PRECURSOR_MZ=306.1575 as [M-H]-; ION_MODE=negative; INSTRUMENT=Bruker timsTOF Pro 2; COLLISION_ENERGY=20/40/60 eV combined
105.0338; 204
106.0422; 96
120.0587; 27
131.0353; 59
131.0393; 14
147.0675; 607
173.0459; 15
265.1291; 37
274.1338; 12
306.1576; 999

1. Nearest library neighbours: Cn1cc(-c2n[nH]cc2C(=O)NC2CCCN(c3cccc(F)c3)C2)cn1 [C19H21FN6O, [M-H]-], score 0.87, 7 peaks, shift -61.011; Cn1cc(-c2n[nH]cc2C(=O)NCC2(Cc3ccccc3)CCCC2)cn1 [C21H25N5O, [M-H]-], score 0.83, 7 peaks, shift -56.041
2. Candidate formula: C14H21N5O3
3. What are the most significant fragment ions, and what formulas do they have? 147.0675 C7H7N4-; 131.0353 C6H3N4-
4. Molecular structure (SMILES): COCCC(COC)NC(=O)c1c[nH]nc1-c1cnn(C)c1
